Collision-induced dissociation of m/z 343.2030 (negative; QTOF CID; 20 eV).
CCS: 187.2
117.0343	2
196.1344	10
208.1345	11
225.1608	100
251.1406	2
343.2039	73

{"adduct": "[M-H]-", "candidate_formulas": "C20H28N2O3 (+0.8 ppm), C18H33O4P (-4.0 ppm), C15H28F4N2O2 (+4.6 ppm), C16H24N8O (+8.6 ppm); 27 CHNOPSFCl formulas within 10 ppm", "formula": "C20H28N2O3", "smiles": "O=C(NCC1CCCC1O)C1CCCN(C(=O)Cc2ccccc2)C1"}
